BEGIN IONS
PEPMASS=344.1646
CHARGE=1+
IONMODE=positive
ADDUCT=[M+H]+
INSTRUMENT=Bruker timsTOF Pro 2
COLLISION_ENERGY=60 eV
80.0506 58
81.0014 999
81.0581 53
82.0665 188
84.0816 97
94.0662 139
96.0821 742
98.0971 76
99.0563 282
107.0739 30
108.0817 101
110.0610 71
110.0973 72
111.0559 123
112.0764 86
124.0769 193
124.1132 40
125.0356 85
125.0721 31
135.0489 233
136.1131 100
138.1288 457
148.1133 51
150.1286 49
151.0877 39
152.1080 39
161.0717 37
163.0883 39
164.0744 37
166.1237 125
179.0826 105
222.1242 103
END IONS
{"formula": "C15H25N3O4S", "fragments": "138.1288 C9H16N+, 135.0489 C5H11O2S+, 124.0769 C7H10NO+, 99.0563 C4H7N2O+, 96.0821 C6H10N+, 94.0662 C6H8N+, 82.0665 C5H8N+, 81.0014 CH5O2S+", "smiles": "Cc1cc(NC(=O)C2CCN(CC(C)CS(C)(=O)=O)CC2)no1"}
